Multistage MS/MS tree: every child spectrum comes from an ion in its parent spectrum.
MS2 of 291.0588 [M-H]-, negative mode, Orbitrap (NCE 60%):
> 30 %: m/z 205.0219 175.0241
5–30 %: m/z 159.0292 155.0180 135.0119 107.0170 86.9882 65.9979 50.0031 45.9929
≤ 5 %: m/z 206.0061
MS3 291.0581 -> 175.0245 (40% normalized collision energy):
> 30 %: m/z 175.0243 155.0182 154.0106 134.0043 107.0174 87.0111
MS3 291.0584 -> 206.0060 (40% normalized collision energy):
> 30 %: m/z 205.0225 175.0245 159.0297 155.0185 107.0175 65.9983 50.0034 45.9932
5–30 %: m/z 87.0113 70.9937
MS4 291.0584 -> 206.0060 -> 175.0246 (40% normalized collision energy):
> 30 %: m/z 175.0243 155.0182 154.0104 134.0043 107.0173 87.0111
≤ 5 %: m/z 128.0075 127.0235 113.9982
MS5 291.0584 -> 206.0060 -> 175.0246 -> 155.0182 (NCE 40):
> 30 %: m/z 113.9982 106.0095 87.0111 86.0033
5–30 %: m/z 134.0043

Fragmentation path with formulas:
C11H10F3N2O4- -(C4H6NO3)-> C7H4F3NO-
1. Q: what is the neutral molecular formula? C11H11F3N2O4
2. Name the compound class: Benzenoids > Benzene and substituted derivatives > Trifluoromethylbenzenes
3. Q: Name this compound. Hydroxyflutamide
4. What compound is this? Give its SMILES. CC(C)(O)C(=O)Nc1ccc([N+](=O)[O-])c(C(F)(F)F)c1
